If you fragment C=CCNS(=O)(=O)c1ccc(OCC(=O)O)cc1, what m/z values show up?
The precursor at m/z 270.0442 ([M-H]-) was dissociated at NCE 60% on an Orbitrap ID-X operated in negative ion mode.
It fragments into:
strong (>30%): 108.021 93.034 [C6H5O-]
medium (5-30%): 155.988 [C6H4O3S-] 107.037 92.026 [C6H4O-] 63.962 [O2S-]
weak (<5%): 170.999 [C6H5NO3S-] 64.970 [HO2S-]
